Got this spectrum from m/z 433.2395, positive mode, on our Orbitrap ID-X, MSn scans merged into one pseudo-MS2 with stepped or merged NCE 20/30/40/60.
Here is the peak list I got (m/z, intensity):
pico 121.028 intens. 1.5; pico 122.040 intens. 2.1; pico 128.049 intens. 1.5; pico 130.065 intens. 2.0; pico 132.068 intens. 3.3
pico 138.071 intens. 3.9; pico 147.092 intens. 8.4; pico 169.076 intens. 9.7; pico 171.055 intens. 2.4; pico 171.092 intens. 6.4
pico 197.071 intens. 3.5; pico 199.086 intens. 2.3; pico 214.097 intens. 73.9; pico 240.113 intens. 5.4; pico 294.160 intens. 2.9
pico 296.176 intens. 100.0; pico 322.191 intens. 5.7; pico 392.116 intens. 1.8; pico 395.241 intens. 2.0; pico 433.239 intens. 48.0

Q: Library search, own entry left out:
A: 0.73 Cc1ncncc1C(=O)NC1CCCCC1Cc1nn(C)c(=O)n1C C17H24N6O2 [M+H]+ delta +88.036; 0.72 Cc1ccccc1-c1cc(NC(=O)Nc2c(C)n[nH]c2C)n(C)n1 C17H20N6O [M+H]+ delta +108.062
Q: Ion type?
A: [M+H]+
Q: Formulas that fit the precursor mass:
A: C16H27F3N10O (+0.2 ppm), C16H36N2O11 (+0.7 ppm), C26H29FN4O (-0.7 ppm), C13H37ClN10S2 (-2.4 ppm); 53 CHNOPSFCl formulas within 5 ppm
Q: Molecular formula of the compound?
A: C26H29FN4O
Q: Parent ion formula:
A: C26H30FN4O+
Q: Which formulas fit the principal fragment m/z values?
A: 322.191 C20H24N3O+, 296.176 C18H22N3O+, 240.113 C14H14N3O+, 214.097 C12H12N3O+, 171.092 C11H11N2+, 169.076 C11H9N2+, 147.092 C9H11N2+, 138.071 C8H9FN+
Q: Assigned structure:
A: O=C(NC1CCCCC1)c1ccc2ccnc(N3CCN(c4ccccc4F)CC3)c2c1
